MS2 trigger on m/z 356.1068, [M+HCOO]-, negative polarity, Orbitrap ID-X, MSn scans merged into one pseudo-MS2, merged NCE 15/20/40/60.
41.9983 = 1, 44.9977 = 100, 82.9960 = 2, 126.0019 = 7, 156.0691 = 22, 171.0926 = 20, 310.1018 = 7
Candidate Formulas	C9H21N5O3S2 (+0.1 ppm), C11H20Cl2FN5 (+2.0 ppm), C17H17N3OS (-2.0 ppm), C11H16F3N3O4 (-2.2 ppm), C19H18ClNO (+2.9 ppm); 20 CHNOPSFCl formulas within 5 ppm
Formula	C17H17N3OS
Fragments	310.1018 C17H16N3OS-, 171.0926 C11H11N2-, 126.0019 C5H4NOS-
Smiles	Cn1nccc1-c1ccc(CCNC(=O)c2ccsc2)cc1
